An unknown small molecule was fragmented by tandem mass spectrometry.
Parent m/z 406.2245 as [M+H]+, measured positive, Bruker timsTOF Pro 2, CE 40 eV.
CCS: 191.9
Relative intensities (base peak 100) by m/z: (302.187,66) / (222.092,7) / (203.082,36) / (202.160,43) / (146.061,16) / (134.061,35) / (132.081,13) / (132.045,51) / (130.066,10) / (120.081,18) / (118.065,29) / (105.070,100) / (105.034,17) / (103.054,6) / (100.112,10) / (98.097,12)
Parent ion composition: C23H28N5O2+
Write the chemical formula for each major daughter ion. 202.160 C14H20N+, 146.061 C9H8NO+, 134.061 C8H8NO+, 132.081 C9H10N+, 132.045 C8H6NO+, 120.081 C8H10N+, 118.065 C8H8N+, 105.070 C8H9+
Which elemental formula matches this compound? C23H27N5O2
RDB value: 13
Identify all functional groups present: amide; tertiary amine; benzene ring; piperidine
Translate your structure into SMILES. CC1CCCN(Cc2ccccc2CNC(=O)Cn2nnc3ccccc3c2=O)C1
